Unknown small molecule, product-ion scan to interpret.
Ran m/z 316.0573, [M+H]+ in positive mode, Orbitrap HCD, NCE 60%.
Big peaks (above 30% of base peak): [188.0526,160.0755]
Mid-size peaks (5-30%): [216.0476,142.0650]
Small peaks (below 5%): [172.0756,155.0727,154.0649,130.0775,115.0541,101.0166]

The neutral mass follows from [M+H]+ as 316.0573 - 1.0073 = 315.0500 Da.
Within 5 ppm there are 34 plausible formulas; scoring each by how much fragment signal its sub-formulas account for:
C15H13N3OS2 +0.1 ppm, 100%
C12H11F2N3O3S +3.5 ppm, 100%
C12H14FN3O2S2 -3.6 ppm, 100%
Coverage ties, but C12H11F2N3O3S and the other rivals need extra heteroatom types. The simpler C15H13N3OS2 is right (+0.1 ppm; RDBE 11).
What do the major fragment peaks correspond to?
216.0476 C12H10NOS+, loss of C3H4N2S
188.0526 C11H10NS+, loss of C4H4N2OS
142.0650 C10H8N+, loss of C5H6N2OS2
Interpreted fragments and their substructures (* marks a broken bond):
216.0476 *C(=O)CSc1cc(C)c2ccccc2n1
188.0526 *CSc1cc(C)c2ccccc2n1
142.0650 *c1cc(C)c2ccccc2n1
Taken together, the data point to Cc1cc(SCC(=O)Nc2nccs2)nc2ccccc12 (C15H13N3OS2).
